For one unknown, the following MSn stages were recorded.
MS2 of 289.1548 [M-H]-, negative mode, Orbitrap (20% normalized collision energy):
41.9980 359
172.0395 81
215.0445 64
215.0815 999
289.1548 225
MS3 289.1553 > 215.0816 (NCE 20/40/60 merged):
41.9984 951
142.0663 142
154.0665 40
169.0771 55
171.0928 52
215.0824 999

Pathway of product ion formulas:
C16H21N2O3- -(C4H10O)-> C12H11N2O2-
- MolecularFormula: C16H22N2O3
- Putative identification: Boc-d-tryptophanol
- 2D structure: CC(C)(C)OC(=O)NC(CO)Cc1c[nH]c2ccccc12
